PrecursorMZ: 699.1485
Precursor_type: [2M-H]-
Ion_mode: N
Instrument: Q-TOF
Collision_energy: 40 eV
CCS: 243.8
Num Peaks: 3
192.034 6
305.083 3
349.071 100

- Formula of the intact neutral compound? C15H15ClN4O4
- Give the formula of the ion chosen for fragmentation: C30H29Cl2N8O8-
- Major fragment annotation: 349.071 C15H14ClN4O4-, 192.034 C9H7ClN3-
- Annotated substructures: carboxylic acid; amide; benzene ring; morpholine; aryl chloride
- Best-matching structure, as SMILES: Cc1nc(C(=O)N2CCOC(C(=O)O)C2)nn1-c1ccc(Cl)cc1
